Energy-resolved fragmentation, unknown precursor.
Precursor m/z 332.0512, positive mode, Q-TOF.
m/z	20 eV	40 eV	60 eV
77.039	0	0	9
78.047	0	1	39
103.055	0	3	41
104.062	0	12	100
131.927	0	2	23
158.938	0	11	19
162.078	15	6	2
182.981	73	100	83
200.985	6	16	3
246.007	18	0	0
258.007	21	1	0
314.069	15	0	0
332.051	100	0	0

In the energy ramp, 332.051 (C14H15BrN5+) starts as the base peak and 104.062 (C8H8+) ends as it.
adduct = [M+H]+
fragments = 182.981 C8H8Br+; 162.078 C7H8N5+; 104.062 C8H8+; 103.055 C8H7+
formula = C14H14BrN5
smiles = Cc1cc(Br)ccc1CNc1ncnc2c1ncn2C
name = N-[(4-bromo-2-methylphenyl)methyl]-9-methyl-9H-purin-6-amine
